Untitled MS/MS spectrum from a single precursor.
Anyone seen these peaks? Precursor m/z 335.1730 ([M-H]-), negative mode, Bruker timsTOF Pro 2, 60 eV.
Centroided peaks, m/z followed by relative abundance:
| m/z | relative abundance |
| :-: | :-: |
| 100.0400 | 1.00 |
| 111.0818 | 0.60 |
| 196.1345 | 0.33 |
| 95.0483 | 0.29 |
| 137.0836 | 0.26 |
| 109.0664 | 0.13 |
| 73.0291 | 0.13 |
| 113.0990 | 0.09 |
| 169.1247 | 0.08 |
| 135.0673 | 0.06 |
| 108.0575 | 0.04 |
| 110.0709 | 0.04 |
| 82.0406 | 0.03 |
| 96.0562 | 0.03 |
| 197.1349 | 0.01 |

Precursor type [M-H]-; M(neutral) = 335.1730 + 1.0073 = 336.1803 Da.
Of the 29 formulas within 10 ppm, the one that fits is C16H24N4O4 (+1.6 ppm, RDBE 7).
Main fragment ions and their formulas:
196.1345 C11H18NO2-, loss of C5H5N3O2
137.0836 C6H9N4-, loss of C10H14O4
111.0818 C7H11O-, loss of C9H12N4O3
100.0400 C4H6NO2-, loss of C12H17N3O2
95.0483 C6H7O-, loss of C10H16N4O3
Substructure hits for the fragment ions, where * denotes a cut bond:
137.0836 *C1Cn2c(C)nnc2CN1*
111.0818 *OC1CCCCC1C
95.0483 *OC1CCCCC1*
It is 3-methyl-7-{2-[(2-methylcyclohexyl)oxy]acetyl}-5H,6H,7H,8H-[1,2,4]triazolo[4,3-a]pyrazine-6-carboxylic acid, C16H24N4O4; SMILES string C1CCC(C)C(OCC(=O)N2Cc3nnc(C)n3CC2C(=O)O)C1.
